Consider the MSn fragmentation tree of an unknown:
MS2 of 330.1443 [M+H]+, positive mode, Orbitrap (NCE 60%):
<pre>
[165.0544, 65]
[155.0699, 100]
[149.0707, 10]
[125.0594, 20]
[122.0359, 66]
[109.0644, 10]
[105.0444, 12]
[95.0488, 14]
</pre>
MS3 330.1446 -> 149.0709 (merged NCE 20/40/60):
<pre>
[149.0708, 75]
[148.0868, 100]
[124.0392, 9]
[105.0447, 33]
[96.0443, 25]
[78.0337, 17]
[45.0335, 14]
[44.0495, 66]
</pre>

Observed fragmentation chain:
C17H20N3O4+ -(C9H11NO3)-> C8H9N2O+
Proposed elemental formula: C17H19N3O4
SMILES: COc1cc(OC)cc(C(=O)NCCNC(=O)c2ccccn2)c1
